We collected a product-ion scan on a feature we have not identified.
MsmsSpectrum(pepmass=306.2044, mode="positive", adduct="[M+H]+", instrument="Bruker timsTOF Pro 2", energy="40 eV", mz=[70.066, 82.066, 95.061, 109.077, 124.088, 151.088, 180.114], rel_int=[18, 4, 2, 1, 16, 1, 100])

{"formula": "C14H23N7O", "groups": "tertiary amine; pyrrolidine", "smiles": "C1CCC(c2noc(CC)n2)N1Cc1nnnn1CCCC"}
